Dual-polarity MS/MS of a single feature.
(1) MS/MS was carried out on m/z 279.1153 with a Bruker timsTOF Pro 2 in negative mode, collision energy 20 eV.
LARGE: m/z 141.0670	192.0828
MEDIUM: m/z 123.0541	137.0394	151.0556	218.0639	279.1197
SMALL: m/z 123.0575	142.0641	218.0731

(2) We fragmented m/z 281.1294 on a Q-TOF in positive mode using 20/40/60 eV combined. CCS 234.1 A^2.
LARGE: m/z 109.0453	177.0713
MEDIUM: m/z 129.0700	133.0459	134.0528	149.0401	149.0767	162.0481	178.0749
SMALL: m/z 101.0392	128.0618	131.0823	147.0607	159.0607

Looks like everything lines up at 280.1226 from 279.1153 as [M-H]-; 280.1221 from 281.1294 as [M+H]+ neutral.
Formula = C14H17FN2O3
Fragments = from the [M+H]+ precursor, 177.0713 C11H10FO+, 162.0481 C10H7FO+, 149.0767 C10H10F+, 149.0401 C9H6FO+, 109.0453 C7H6F+
Smiles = Cc1c(C(C)NC(=O)NCCO)oc2ccc(F)cc12
Name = 1-[1-(5-fluoro-3-methyl-1-benzofuran-2-yl)ethyl]-3-(2-hydroxyethyl)urea
